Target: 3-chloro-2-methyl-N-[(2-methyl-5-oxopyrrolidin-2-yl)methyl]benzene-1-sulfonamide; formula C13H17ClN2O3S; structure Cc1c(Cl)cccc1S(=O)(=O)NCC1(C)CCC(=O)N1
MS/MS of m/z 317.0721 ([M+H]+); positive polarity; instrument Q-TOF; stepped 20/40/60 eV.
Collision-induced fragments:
m/z (Th) | Relative intensity | assignment
70.0650 | 10 | C4H8N+
89.0387 | 27 | C7H5+
90.0461 | 10 | C7H6+
98.0602 | 14 | C5H8NO+
99.0000 | 12 | 
112.0761 | 33 | C6H10NO+
125.0156 | 98 | C7H6Cl+
128.0949 | 10 | C6H12N2O+
188.9780 | 11 | C7H6ClO2S+
300.0470 | 15 | C13H15ClNO3S+
317.0731 | 100 | C13H18ClN2O3S+
CCS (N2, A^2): 171.6
